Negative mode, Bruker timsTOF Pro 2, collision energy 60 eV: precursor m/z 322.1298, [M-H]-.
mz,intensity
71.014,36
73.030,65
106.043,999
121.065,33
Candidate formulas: C16H21NO6 (+0.6 ppm), C11H23Cl2N7 (-6.6 ppm), C14H18FN5O3 (-7.1 ppm), C12H23ClFN5S (+7.4 ppm); 35 CHNOPSFCl formulas within 10 ppm. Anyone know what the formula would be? C16H21NO6. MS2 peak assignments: 121.065 C8H9O-; 106.043 C7H6O-; 73.030 C3H5O2-; 71.014 C3H3O2-. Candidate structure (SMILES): COc1cccc(COC(C)C(=O)N2CCOCC2C(=O)O)c1. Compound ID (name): 4-{2-[(3-methoxyphenyl)methoxy]propanoyl}morpholine-3-carboxylic acid.
